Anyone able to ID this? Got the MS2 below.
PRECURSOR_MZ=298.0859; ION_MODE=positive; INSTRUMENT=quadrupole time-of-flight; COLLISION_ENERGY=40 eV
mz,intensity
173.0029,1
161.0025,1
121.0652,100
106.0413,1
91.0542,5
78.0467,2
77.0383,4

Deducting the [M+H]+ adduct from the precursor gives 298.0859 - 1.0073 = 297.0786 Da.
Taking C12H15N3O4S from the 46 candidates at 10 ppm (+1.0 ppm error, RDBE 7).
Peak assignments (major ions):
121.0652 C8H9O+, loss of C4H7N3O3S; methoxybenzyl
91.0542 C7H7+, loss of C5H9N3O4S; benzyl/tropylium
77.0383 C6H5+, loss of C6H11N3O4S; phenyl
The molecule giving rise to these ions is COc1ccc(CNS(=O)(=O)c2c(N)noc2C)cc1 (C12H15N3O4S).
